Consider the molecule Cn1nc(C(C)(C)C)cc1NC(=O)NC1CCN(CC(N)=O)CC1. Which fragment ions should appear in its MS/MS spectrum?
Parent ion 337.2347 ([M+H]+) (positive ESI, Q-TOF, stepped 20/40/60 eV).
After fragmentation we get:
[96.0814, 83] C6H10N+; [98.0716, 166] C4H8N3+; [124.0506, 434] C5H6N3O+; [139.0869, 396] C7H11N2O+;
[141.1022, 127] C7H13N2O+; [154.1335, 125] C8H16N3+; [158.1288, 563] C7H16N3O+; [180.1133, 999] C9H14N3O+;
[184.1083, 246] C8H14N3O2+; [337.2358, 106] C16H29N6O2+
CCS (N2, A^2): 192.1
